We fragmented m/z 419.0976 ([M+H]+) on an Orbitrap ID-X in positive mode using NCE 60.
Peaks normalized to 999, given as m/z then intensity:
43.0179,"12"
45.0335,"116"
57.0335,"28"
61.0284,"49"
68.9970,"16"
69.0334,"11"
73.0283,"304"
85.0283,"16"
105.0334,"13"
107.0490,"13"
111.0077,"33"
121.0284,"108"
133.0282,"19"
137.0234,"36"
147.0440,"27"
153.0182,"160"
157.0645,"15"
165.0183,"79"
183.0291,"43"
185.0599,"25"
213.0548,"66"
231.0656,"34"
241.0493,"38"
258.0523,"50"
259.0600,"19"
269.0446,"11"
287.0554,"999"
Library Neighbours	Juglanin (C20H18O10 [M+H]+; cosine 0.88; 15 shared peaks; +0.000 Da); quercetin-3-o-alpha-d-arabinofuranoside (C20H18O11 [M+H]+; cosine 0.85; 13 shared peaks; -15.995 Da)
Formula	C20H18O10
Precursor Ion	C20H19O10+
Neutral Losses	C5H8O4 (an anhydropentose) to 287.0554
Diagnostic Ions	153.0182 = flavonoid A-ring RDA ion (1,3A+)
Np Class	Shikimates and Phenylpropanoids > Flavonoids > Flavonols
Smiles	c1(=O)c(OC2OCC(O)C(O)C2O)c(-c2ccc(O)cc2)oc2cc(O)cc(O)c12
